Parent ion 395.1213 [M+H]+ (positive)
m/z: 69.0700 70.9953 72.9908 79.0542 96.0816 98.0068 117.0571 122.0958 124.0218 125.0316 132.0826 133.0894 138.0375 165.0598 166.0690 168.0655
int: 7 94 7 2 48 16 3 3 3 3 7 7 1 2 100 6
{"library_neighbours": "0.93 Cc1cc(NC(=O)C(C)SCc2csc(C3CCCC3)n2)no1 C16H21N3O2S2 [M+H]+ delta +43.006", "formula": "C17H22N4O3S2", "name": "3-[(2-cyclopentyl-1,3-thiazol-4-yl)methyl]-7-methanesulfonyl-3H,4H,5H,6H,7H,8H-pyrido[3,4-d]pyrimidin-4-one", "smiles": "CS(=O)(=O)N1CCc2c(ncn(Cc3csc(C4CCCC4)n3)c2=O)C1", "instrument": "Bruker timsTOF Pro 2", "collision_energy": "60 eV", "ccs": "189.6"}
